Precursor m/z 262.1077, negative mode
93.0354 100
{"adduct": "[M-H]-", "formula": "C14H17NO4", "groups": "carboxylic acid; amide; benzene ring", "smiles": "CC(CNC(=O)C1CC1C(=O)O)Oc1ccccc1", "instrument": "Bruker timsTOF Pro 2", "collision_energy": "40 eV", "ccs": "166.2"}
